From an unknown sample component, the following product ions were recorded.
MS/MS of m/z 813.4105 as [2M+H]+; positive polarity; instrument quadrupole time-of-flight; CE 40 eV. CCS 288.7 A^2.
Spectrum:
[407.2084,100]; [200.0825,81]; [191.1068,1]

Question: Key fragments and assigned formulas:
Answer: 407.2084 C23H27N4O3+; 200.0825 C11H10N3O+
Question: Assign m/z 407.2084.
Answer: C23H27N4O3+
Question: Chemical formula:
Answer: C23H26N4O3
Question: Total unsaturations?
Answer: 13
Question: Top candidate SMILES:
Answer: CCc1c(C(=O)N2CC(Cc3cc(OC)cc(OC)c3)C2)cnn1-c1ccccn1
Question: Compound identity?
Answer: 2-(4-{3-[(3,5-dimethoxyphenyl)methyl]azetidine-1-carbonyl}-5-ethyl-1H-pyrazol-1-yl)pyridine
